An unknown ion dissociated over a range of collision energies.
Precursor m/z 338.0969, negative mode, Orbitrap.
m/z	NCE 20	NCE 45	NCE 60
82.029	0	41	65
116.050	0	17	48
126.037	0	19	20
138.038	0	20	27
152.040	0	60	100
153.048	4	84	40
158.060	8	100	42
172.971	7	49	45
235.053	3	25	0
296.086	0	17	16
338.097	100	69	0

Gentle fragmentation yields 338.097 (C18H16N3O2S-) as the main ion, while stronger fragmentation makes 152.040 (C7H8N2S-) the main ion.
Q: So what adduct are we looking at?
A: [M-H]-
Q: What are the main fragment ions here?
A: 296.086 C16H14N3OS-; 158.060 C10H8NO-; 153.048 C7H9N2S-; 152.040 C7H8N2S-; 138.038 C7H8NS-; 126.037 C6H8NS-; 116.050 C8H6N-; 82.029 C4H4NO-
Q: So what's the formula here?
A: C18H17N3O2S
Q: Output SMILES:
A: Cc1onc(-c2ccccc2)c1C(=O)Nc1nc2c(s1)CCCC2
Q: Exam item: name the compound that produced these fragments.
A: 5-methyl-3-phenyl-N-(4,5,6,7-tetrahydro-1,3-benzothiazol-2-yl)-1,2-oxazole-4-carboxamide
